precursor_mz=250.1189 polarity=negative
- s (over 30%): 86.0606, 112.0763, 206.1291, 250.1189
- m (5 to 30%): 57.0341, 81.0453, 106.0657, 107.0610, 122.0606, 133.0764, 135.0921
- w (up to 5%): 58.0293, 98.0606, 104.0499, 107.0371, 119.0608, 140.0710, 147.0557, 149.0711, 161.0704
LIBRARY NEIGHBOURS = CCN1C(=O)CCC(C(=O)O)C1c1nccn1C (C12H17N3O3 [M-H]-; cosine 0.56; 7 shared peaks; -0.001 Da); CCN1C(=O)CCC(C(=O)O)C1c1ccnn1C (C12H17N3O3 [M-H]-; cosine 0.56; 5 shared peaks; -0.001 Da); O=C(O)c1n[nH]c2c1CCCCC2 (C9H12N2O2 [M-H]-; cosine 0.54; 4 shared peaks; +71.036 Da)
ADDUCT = [M-H]-
CANDIDATE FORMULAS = C7H18ClN7O (+0.2 ppm), C10H19F2N3S (-2.4 ppm), C12H17N3O3 (-3.2 ppm), C12H20ClF2N (+3.8 ppm)
FORMULA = C12H17N3O3
SMILES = CCN1C(=O)CCC(C(=O)O)C1c1cnn(C)c1
INSTRUMENT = Orbitrap ID-X
COLLISION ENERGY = NCE 30
